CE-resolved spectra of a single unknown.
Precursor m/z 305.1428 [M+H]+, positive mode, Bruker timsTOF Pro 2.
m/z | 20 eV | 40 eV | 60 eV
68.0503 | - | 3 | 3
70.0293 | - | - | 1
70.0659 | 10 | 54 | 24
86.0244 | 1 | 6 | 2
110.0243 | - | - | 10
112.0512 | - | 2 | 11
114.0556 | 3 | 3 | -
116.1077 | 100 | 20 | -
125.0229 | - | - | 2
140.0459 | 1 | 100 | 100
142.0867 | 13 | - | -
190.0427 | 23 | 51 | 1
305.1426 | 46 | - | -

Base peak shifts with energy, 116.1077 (C6H14NO+) first, then 140.0459 (C5H6N3O2+) at the top of the ramp.
{"fragments": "190.0427 C6H6F2N3O2+; 142.0867 C7H12NO2+; 140.0459 C5H6N3O2+; 116.1077 C6H14NO+; 70.0659 C4H8N+", "formula": "C12H18F2N4O3", "smiles": "C(=O)(Nc1cc(OC(F)F)n(C)n1)N1CCC(OCC)C1", "name": "(3S)-N-[5-(difluoromethoxy)-1-methyl-1H-pyrazol-3-yl]-3-ethoxypyrrolidine-1-carboxamide"}
